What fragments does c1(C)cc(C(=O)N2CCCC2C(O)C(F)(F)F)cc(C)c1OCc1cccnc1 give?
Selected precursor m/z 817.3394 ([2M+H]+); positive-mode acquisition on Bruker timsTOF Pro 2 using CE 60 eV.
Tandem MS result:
240.1018 1.00 <C15H14NO2+>
92.0506 0.07
212.1086 0.06
CCS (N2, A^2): 263.1
